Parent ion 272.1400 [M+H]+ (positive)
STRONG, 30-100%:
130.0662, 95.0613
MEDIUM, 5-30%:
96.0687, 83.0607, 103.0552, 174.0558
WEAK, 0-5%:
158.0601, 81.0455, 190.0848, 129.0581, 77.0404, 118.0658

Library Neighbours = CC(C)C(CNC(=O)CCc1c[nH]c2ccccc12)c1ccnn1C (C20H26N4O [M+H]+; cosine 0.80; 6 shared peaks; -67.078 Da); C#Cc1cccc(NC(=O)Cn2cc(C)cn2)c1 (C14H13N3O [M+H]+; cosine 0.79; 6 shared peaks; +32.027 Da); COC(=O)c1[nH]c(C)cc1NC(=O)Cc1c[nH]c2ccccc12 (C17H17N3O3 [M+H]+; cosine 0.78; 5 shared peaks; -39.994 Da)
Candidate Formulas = C15H17N3O2 (+2.4 ppm), C12H21ClF3N (+4.7 ppm), C8H14FN9O (+8.1 ppm); 18 CHNOPSFCl formulas within 10 ppm
Formula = C15H17N3O2
Smiles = COC(=O)c1ccc2c(c1)CCN2Cc1cncn1C
Instrument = Bruker timsTOF Pro 2
Collision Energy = 60 eV
Ccs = 171.7
